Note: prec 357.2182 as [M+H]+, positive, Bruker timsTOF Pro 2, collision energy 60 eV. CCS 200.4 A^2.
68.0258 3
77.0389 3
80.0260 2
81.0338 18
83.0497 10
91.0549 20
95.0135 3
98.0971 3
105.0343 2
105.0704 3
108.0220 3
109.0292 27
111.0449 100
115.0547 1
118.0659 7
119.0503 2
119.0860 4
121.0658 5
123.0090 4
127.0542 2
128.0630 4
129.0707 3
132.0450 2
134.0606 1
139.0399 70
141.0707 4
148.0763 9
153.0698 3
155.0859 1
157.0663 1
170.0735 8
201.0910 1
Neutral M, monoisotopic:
356.2100
Candidate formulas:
C21H28N2O3 (+2.6 ppm), C12H33N6O2PS (-4.0 ppm), C17H34ClFO4 (-5.7 ppm), C16H26F2N6O (-7.6 ppm); 41 CHNOPSFCl formulas within 10 ppm
Based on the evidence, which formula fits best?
C21H28N2O3
SMILES:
COCc1ccc(C(=O)NCc2ccc(CN3CCCCC3C)cc2)o1
State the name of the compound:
5-(methoxymethyl)-N-({4-[(2-methylpiperidin-1-yl)methyl]phenyl}methyl)furan-2-carboxamide
